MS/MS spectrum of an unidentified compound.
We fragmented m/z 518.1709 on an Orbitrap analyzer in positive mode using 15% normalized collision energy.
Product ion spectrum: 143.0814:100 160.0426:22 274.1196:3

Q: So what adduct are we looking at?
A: [M+H]+
Q: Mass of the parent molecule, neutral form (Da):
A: 517.1631
Q: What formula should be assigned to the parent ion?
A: C23H28N5O7S+
Q: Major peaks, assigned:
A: 160.0426 C6H10NO2S+; 143.0814 C6H11N2O2+
Q: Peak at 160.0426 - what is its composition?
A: C6H10NO2S+
Q: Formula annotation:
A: C23H27N5O7S
Q: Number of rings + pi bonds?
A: 13
Q: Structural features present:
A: carboxylic acid; amide; lactam; imide; urea; thioether; benzene ring
Q: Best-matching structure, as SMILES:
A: CCN1CCN(C(=O)NC(C(=O)NC2C(=O)N3C2SC(C)(C)C3C(=O)O)c2ccccc2)C(=O)C1=O
Q: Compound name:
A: piperacillin
